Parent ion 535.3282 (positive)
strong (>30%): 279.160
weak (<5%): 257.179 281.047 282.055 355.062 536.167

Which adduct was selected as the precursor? [2M+Na]+
Q: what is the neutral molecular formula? C12H21FN4O
Instrument: Bruker timsTOF Pro 2
Collision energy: 20 eV
Collision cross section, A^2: 217.4
